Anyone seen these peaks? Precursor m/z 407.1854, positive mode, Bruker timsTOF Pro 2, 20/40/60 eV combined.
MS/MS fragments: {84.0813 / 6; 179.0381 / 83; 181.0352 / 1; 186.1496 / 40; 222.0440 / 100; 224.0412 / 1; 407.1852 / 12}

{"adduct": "[M+H]+", "formula": "C20H27ClN4O3", "groups": "urea; benzene ring; piperidine; imidazole; aryl chloride", "smiles": "C1CN(C(=O)NCc2nc3cccc(Cl)c3n2C)CCC1OCC1CCOC1"}
